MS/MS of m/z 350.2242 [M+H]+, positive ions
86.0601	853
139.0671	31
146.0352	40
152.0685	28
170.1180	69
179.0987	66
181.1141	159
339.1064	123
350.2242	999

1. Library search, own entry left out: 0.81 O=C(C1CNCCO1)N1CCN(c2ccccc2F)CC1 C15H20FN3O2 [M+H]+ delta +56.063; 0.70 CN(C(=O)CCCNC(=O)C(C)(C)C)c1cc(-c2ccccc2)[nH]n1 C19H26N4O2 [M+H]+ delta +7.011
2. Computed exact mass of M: 349.2166
3. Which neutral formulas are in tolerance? C20H32NO2P (-0.4 ppm), C19H28FN3O2 (+1.1 ppm), C17H33FNO3P (-3.7 ppm), C11H27N9O4 (-4.8 ppm); 19 CHNOPSFCl formulas within 10 ppm
4. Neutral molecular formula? C19H28FN3O2
5. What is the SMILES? CC(C)(C)C(=O)NCCCC(=O)Nc1c(F)cccc1N1CCCC1
6. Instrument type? Bruker timsTOF Pro 2
7. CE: stepped 20/40/60 eV
8. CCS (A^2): 180.9
